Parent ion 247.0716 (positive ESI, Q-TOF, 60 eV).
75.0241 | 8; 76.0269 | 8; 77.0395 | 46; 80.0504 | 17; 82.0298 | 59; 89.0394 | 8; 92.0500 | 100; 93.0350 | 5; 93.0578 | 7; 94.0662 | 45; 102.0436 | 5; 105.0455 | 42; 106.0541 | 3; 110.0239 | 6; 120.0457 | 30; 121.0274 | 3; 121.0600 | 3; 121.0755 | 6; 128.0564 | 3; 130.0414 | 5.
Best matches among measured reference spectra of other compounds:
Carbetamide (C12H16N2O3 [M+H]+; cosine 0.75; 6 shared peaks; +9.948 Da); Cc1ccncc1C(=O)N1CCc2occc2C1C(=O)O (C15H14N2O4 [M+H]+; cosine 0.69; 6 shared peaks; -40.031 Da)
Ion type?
[M+H]+
Exact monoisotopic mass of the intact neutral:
246.0641
Which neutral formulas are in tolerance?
C12H10N2O4 (+1.1 ppm), C7H11ClN6O2 (+4.6 ppm), C6H12F2N2O6 (-8.2 ppm), C12H13ClF2O (+8.2 ppm), C11H13F2O2P (+8.9 ppm); 26 CHNOPSFCl formulas within 10 ppm
What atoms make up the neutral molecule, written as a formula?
C12H10N2O4
Indicative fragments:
77.0395 = phenyl
Any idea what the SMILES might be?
O=C(Cc1ccon1)Nc1ccc(C(=O)O)cc1
